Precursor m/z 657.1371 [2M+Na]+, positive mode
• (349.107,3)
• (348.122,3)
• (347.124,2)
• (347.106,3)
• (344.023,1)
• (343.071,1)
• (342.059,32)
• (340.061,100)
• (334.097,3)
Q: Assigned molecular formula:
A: C16H13ClFN3O
Q: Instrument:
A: Bruker timsTOF Pro 2
Q: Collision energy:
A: 40 eV
Q: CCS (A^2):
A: 232.6
